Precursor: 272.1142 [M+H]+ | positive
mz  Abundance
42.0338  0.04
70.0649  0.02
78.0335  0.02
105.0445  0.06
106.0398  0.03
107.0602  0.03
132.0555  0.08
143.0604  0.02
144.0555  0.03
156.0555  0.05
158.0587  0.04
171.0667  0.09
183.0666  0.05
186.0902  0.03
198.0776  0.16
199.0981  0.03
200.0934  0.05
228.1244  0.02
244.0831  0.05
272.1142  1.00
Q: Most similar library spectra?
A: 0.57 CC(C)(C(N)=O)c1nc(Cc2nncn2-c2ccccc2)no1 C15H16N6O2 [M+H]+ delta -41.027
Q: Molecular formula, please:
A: C13H13N5O2
Q: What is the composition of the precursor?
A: C13H14N5O2+
Q: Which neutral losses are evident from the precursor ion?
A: C2H4 (ethylene) to 244.0831
Q: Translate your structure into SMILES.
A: CCn1ncc(-c2ccnc3cc(C(=O)O)nn23)c1C
Q: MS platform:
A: Orbitrap ID-X
Q: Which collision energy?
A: NCE 20/45/60 merged
